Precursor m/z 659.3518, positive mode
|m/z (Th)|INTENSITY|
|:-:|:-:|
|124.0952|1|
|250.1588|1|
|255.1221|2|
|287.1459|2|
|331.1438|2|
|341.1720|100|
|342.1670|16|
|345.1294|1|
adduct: [2M+Na]+
formula: C15H22N6O2
smiles: Cn1c(CN2CCCCC2Cn2cncn2)cc(=O)n(C)c1=O
instrument: Bruker timsTOF Pro 2
collision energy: 60 eV
ccs: 257.3
